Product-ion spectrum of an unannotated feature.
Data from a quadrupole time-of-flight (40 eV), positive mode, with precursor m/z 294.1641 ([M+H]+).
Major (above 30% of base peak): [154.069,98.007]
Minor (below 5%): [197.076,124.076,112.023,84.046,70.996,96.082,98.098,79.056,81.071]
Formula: C15H23N3OS
Groups: urea, thiazole
Smiles: C=CCN(CC=C)C(=O)NCc1csc(C(C)(C)C)n1
